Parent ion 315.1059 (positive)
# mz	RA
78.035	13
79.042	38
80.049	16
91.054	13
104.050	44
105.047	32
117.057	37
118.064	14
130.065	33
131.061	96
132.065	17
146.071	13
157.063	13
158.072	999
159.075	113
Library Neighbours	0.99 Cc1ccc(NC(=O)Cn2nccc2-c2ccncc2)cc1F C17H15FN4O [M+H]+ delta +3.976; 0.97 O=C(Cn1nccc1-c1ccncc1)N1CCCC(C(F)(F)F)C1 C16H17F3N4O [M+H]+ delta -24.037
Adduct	[M+H]+
Formula	C16H12F2N4O
Precursor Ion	C16H13F2N4O+
Smiles	O=C(Cn1nccc1-c1ccncc1)Nc1ccc(F)c(F)c1
Instrument	Bruker timsTOF Pro 2
Collision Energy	60 eV
Ccs	181.1
